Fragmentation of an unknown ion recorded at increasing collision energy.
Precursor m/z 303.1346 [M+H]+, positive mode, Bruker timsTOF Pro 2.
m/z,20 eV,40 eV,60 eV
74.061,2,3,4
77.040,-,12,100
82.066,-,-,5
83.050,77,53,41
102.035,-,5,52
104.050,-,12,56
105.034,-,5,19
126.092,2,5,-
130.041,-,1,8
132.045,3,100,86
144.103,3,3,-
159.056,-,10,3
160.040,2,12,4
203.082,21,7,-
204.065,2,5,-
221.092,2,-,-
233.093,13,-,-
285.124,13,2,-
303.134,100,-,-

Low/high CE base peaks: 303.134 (C16H19N2O4+) / 77.040 (C6H5+).
What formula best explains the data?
C16H18N2O4
Molecular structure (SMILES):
O=C(Cc1noc2ccccc12)N1CCOC2(CCOC2)C1
